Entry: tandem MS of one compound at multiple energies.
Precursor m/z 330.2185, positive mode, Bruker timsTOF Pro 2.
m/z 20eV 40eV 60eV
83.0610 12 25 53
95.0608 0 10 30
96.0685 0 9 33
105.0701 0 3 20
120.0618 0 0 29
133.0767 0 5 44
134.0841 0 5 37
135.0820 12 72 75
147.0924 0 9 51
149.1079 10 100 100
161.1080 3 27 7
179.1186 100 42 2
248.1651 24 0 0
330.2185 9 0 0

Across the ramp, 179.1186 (C10H15N2O+) is the base peak at the low end and 149.1079 (C9H13N2+) at the high end.
Question: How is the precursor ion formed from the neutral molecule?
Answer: [M+H]+
Question: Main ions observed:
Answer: 248.1651 C15H22NO2+; 179.1186 C10H15N2O+; 161.1080 C10H13N2+; 149.1079 C9H13N2+; 147.0924 C9H11N2+; 135.0820 C9H11O+; 134.0841 C8H10N2+; 133.0767 C8H9N2+
Question: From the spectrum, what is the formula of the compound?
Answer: C19H27N3O2
Question: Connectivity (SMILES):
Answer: COc1cc(CNC(c2nccn2C)C2CCOCC2)ccc1C
